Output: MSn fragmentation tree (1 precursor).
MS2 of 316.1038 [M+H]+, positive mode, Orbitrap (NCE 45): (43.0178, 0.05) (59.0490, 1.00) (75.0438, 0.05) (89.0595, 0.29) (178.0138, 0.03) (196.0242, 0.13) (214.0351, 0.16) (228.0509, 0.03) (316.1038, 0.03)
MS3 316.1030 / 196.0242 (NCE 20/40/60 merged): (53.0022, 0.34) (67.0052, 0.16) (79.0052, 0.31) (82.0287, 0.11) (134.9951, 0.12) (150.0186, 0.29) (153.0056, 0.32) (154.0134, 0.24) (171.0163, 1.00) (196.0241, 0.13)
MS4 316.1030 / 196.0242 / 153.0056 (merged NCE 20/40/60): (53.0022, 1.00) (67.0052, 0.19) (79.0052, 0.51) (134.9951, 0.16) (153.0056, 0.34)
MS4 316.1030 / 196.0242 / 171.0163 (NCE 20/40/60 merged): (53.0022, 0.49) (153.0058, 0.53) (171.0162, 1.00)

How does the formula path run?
C13H18NO8+, minus C5H12O3 gives C8H6NO5+, minus C2H3O gives C6H3NO4+
C13H18NO8+, minus C5H12O3 gives C8H6NO5+, minus C2H gives C6H5NO5+
FORMULA: C13H17NO8
SMILES: COC(=O)c1c(OC)c(=O)c(C(=O)O)cn1CC(OC)OC
